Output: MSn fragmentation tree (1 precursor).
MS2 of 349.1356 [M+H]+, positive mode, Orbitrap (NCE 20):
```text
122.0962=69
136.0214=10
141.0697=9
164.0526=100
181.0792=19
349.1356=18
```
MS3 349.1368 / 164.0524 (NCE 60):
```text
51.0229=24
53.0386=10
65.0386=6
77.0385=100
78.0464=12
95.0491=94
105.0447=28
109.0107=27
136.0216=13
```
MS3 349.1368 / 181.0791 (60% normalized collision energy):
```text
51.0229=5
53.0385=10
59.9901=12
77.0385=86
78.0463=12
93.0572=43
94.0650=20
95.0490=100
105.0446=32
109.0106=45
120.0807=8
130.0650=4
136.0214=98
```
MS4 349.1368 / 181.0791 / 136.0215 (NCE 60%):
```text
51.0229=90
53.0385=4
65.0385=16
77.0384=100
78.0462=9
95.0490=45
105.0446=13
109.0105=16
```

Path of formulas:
C21H21N2OS+, minus C12H11NO gives C9H10NS+
C21H21N2OS+, minus C12H8O gives C9H13N2S+, minus C2H7N gives C7H6NS+
Q: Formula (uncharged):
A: C21H20N2OS
Q: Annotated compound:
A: N-ethyl-N'-(1-naphthylacetyl)-N-phenylthiourea
Q: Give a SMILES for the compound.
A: CCN(C(=S)NC(=O)Cc1cccc2ccccc12)c1ccccc1
